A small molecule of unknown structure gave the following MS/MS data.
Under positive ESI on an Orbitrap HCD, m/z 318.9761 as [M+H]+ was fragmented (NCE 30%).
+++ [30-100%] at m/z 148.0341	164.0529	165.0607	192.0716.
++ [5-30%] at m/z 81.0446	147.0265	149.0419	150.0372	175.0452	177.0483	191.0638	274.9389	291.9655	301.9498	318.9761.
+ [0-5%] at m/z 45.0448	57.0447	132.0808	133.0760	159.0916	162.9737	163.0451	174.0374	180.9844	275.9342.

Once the [M+H]+ adduct is accounted for, M = 318.9761 - 1.0073 = 317.9688 Da.
Elemental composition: C10H11IN2S, +0.2 ppm, RDBE 6.
Fragment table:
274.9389 C9H8IS+, loss of CH4N2
192.0716 C10H12N2S+, loss of an iodine radical (I)
177.0483 C9H9N2S+, loss of CH3I
175.0452 C10H9NS+, loss of H3IN
165.0607 C9H11NS+, loss of CHIN
164.0529 C9H10NS+, loss of CH2IN
150.0372 C8H8NS+, loss of C2H4IN
148.0341 C9H8S+, loss of CH4IN2
81.0446 C4H5N2+, loss of C6H7IS
Product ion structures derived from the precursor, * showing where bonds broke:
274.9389 *C=CC(*)c1c(C)sc(C)c1I
192.0716 *c1c(C)sc(C)c1C1C=CNC=N1
81.0446 *C1C=CNC=N1
The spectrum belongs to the C10H11IN2S compound Cc1sc(C)c(C2C=CNC=N2)c1I.
